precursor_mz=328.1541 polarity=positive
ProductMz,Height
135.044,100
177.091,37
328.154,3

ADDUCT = [M+H]+
NEUTRAL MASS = 327.1471
CANDIDATE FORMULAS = C19H21NO4 (-0.7 ppm), C13H22N5O3P (+2.4 ppm), C14H30ClNOS2 (+3.3 ppm); 22 CHNOPSFCl formulas within 5 ppm
FORMULA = C19H21NO4
SMILES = c1(CNC(=O)c2ccc(OCCCC)cc2)ccc2c(c1)OCO2
INSTRUMENT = Orbitrap ID-X
COLLISION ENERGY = NCE 20%
